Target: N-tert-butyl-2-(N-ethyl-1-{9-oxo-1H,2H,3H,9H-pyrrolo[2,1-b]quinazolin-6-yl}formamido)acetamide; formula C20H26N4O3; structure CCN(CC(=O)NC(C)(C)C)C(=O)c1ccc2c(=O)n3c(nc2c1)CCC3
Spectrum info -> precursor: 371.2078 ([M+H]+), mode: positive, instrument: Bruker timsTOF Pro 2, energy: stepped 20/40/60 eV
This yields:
| mz | I(rel) | annotation |
| :--- | :--- | :--- |
| 213.067 | 999 | C12H9N2O2+ |
| 298.119 | 452 | C16H16N3O3+ |
| 185.072 | 442 | C11H9N2O+ |
| 118.029 | 192 |  |
| 270.124 | 96 | C15H16N3O2+ |
| 199.087 | 79 |  |
| 231.076 | 21 |  |
Ion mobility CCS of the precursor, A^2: 199.8
